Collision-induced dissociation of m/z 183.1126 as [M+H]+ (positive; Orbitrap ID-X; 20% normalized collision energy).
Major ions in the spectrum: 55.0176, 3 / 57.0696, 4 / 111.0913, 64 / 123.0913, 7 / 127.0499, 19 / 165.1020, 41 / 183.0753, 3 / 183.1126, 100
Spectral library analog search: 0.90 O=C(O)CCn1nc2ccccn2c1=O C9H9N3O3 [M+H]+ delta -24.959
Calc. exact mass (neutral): 182.1055
Which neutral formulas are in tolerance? C9H14N2O2 (-1.1 ppm), C4H15ClN6 (+3.6 ppm)
Which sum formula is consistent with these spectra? C9H14N2O2
Which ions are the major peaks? 165.1020 C9H13N2O+; 123.0913 C7H11N2+; 111.0913 C6H11N2+
Enter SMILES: Cc1nn(CCC(=O)O)c(C)c1C
